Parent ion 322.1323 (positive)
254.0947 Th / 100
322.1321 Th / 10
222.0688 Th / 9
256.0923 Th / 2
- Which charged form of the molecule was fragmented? [M+H]+
- Neutral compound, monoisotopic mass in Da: 321.1244
- Formula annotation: C16H20ClN3O2
- Structural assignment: COC1CC(c2ncc[nH]2)N(CCOc2cccc(Cl)c2)C1
- Which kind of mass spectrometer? Bruker timsTOF Pro 2
- Which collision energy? 20 eV
- Collision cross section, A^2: 175.7
